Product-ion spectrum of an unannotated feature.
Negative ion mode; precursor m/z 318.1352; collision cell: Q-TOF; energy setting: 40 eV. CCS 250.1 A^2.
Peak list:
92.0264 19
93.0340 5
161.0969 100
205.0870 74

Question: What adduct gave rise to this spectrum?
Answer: [M-H]-
Question: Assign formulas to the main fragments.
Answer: 205.0870 C12H13O3-, 161.0969 C11H13O-, 92.0264 C6H4O-
Question: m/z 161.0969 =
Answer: C11H13O-
Question: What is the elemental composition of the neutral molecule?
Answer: C17H21NO5
Question: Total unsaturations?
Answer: 8
Question: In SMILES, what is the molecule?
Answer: O=C(O)C1COCCN1C(=O)c1cccc(OC2CCCC2)c1
